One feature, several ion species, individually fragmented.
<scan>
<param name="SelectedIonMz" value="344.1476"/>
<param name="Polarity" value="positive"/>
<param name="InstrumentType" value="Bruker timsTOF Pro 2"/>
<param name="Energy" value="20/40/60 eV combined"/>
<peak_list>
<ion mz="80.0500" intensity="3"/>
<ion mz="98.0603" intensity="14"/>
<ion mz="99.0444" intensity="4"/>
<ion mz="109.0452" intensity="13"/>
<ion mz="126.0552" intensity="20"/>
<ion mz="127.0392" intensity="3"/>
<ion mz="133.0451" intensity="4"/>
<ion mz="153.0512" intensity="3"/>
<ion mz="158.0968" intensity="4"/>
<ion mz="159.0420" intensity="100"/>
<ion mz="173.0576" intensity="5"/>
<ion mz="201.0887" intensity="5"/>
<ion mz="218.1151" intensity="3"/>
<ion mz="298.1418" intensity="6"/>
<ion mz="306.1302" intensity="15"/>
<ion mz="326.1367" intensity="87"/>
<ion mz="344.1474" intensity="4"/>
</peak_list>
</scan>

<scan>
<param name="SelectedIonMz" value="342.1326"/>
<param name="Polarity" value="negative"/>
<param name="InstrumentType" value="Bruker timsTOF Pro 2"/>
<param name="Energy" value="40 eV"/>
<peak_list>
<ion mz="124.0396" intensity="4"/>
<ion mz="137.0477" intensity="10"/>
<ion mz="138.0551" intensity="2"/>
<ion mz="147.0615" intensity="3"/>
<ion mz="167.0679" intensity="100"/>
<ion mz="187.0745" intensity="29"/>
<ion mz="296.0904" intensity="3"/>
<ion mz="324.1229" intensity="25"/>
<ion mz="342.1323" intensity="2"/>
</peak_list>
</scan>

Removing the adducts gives 343.1403 from 344.1476 as [M+H]+; 343.1399 from 342.1326 as [M-H]-.
Determine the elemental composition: C17H20F3NO3. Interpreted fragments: from the [M-H]- precursor, 324.1229 C17H17F3NO2-; 187.0745 C10H10F3-; 167.0679 C10H9F2-; 137.0477 C7H7NO2-; 124.0396 C6H6NO2-. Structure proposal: CC(C)(CNC(=O)C1CCC1C(=O)O)c1ccc(C(F)(F)F)cc1. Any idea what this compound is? rac-(1R,2S)-2-({2-methyl-2-[4-(trifluoromethyl)phenyl]propyl}carbamoyl)cyclobutane-1-carboxylic acid.
